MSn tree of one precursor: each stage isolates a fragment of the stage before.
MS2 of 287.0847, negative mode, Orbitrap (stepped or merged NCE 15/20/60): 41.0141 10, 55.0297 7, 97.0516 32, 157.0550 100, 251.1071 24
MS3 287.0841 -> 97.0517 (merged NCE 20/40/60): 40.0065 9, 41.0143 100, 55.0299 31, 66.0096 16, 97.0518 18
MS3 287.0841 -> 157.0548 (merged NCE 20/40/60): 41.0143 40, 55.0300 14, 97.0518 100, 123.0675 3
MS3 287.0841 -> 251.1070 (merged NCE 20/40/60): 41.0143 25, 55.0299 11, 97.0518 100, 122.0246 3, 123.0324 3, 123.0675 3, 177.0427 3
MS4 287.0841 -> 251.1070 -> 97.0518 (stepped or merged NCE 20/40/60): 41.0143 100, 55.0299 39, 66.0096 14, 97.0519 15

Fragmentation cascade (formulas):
C10H16ClN6S- -(C7H11ClN2S)-> C3H5N4-
C10H16ClN6S- -(C5H7ClN2)-> C5H9N4S-
C10H16ClN6S- -(ClH)-> C10H15N6S- -(C7H10N2S)-> C3H5N4-
1. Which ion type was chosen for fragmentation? [M+Cl]-
2. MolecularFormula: C10H16N6S
3. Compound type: Azoles / Imidazoles
4. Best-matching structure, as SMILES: CN=C(NC#N)NCCSCc1nc[nH]c1C
5. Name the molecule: cimetidine
